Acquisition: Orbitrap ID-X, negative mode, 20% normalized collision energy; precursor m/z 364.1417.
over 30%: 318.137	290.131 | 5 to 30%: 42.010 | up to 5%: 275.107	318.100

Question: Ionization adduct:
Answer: [M+HCOO]-
Question: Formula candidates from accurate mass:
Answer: C18H17N5O (+0.6 ppm), C12H24F3NO3S (+1.9 ppm), C18H25NS2 (+2.1 ppm), C10H21N7O3S (+2.6 ppm), C15H18FN5O2 (-3.0 ppm); 18 CHNOPSFCl formulas within 5 ppm
Question: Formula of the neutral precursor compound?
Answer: C18H17N5O
Question: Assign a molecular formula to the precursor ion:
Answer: C19H18N5O3-
Question: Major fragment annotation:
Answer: 318.137 C18H16N5O-
Question: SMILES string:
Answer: COc1ccc(-n2nnnc2-c2c[nH]c3c(C)c(C)ccc23)cc1
